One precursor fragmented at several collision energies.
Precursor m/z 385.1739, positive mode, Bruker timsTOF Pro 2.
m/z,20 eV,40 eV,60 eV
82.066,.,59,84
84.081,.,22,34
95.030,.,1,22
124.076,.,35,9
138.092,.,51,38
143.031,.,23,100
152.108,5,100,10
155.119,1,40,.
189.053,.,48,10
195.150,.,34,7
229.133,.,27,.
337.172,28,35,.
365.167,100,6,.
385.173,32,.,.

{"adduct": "[M+H]+", "fragments": "365.167 C19H23F2N2O3+, 337.172 C18H23F2N2O2+, 229.133 C14H17N2O+, 189.053 C9H8F3O+, 155.119 C8H15N2O+, 84.081 C5H10N+, 82.066 C5H8N+", "formula": "C19H23F3N2O3", "smiles": "C1CC(NC(=O)C2CC2)CCN1C(=O)C(C)Oc1ccccc1C(F)(F)F"}
